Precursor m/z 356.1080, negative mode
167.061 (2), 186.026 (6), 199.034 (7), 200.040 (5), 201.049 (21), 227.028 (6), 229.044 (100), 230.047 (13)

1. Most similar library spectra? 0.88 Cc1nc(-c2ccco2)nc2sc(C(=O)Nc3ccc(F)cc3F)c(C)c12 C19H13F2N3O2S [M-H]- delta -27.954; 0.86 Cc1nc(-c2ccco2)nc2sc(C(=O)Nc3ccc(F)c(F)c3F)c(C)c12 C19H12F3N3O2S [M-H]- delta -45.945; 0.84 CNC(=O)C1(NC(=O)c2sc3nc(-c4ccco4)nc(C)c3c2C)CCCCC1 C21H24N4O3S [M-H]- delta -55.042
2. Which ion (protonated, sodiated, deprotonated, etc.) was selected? [M-H]-
3. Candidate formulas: C18H19N3O3S (+1.6 ppm), C10H15F4N7O3 (-5.5 ppm), C10H17F6N3O4 (+8.3 ppm); 85 CHNOPSFCl formulas within 10 ppm
4. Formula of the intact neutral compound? C18H19N3O3S
5. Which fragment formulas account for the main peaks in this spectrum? 229.044 C12H9N2OS-, 227.028 C12H7N2OS-, 201.049 C11H9N2S-, 199.034 C11H7N2S-, 186.026 C10H6N2S-
6. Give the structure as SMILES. Cc1nc(-c2ccco2)nc2sc(C(=O)NCC3CCOC3)c(C)c12
7. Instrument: Bruker timsTOF Pro 2
8. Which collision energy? 40 eV
9. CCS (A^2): 191.8
